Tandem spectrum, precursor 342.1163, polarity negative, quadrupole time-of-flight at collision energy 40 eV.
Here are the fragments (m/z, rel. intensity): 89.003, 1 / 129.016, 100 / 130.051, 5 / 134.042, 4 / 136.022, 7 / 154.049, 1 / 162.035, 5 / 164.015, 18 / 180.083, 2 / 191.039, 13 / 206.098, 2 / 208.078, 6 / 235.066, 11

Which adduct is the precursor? [M-H]-. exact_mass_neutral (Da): 343.1231. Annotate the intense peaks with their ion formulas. 208.078 C11H11FNO2-; 191.039 C10H6FNO2-; 164.015 C8H3FNO2-; 130.051 C5H8NO3-; 129.016 C6H3F2O-. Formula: C16H19F2NO5. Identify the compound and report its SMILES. CC(C)C(Oc1ccc(F)cc1F)C(=O)N1CCOC(C(=O)O)C1.
